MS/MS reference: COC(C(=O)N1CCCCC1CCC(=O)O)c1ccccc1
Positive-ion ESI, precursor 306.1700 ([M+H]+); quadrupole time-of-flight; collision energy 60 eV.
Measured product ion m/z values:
>30%: 91.054, 138.092. 5-30%: 79.054, 81.070, 82.065, 106.065, 110.060, 110.096.
